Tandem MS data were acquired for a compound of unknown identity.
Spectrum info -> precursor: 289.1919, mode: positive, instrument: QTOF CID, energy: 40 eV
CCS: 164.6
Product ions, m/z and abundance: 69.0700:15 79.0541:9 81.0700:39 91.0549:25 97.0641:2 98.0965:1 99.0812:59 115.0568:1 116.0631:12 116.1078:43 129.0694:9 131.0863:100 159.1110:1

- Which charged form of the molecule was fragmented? [M+H]+
- Which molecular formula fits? C17H24N2O2
- Annotation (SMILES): CC(NC(=O)NC1(C)Cc2ccccc2C1)C1CCOC1
